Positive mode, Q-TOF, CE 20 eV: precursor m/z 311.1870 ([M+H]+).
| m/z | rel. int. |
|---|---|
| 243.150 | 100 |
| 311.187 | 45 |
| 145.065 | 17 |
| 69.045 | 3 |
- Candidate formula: C18H22N4O
- Output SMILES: CN1CCN(C(=O)c2cccc3c2CCC3)CC1c1ncc[nH]1
- Proposed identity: 4-(2,3-dihydro-1H-indene-4-carbonyl)-2-(1H-imidazol-2-yl)-1-methylpiperazine
